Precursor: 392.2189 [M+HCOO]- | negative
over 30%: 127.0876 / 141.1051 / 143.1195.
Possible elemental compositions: C19H29N3O3 (-0.6 ppm), C16H30FN3O4 (-3.9 ppm), C17H34NO4P (-5.3 ppm), C18H34ClNO3 (-5.8 ppm), C19H29F4N (-8.4 ppm); 18 CHNOPSFCl formulas within 10 ppm
Top-ranked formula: C19H29N3O3
Candidate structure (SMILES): COc1cccc(C2CC(NC(=O)N(CCNC(C)=O)C(C)C)C2)c1
Instrument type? Bruker timsTOF Pro 2
Which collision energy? 60 eV
Collision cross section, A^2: 205.3
